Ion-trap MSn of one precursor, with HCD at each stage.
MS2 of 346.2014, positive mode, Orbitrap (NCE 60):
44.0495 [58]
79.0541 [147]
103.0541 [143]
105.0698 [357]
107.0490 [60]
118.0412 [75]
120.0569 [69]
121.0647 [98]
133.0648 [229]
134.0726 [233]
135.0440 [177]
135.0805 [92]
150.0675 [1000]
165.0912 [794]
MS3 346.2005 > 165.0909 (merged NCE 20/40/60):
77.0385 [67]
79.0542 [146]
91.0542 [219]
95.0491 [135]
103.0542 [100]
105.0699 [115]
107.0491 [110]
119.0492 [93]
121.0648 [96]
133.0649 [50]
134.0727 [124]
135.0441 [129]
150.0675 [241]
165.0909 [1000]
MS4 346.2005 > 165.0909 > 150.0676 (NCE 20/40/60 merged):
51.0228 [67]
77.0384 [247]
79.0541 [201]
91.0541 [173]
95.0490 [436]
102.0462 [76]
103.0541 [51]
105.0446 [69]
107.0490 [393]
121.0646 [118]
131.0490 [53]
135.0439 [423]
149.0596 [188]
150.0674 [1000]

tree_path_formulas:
C20H28NO4+ -(C10H15NO2)-> C10H13O2+ -(CH3)-> C9H10O2+
ADDUCT	[M+H]+
FORMULA	C20H27NO4
SMILES	COc1ccc(CCNCC(O)COc2cccc(C)c2)cc1OC
NAME	Bevantolol
